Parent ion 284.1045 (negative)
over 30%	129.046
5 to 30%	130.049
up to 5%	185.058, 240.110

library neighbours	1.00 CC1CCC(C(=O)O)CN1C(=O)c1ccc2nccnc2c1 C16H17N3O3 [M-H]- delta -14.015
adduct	[M-H]-
neutral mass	285.1113
formula	C15H15N3O3
precursor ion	C15H14N3O3-
smiles	CC1(C(=O)O)CCN(C(=O)c2ccc3nccnc3c2)C1
instrument	Bruker timsTOF Pro 2
collision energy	40 eV
ccs	171.6
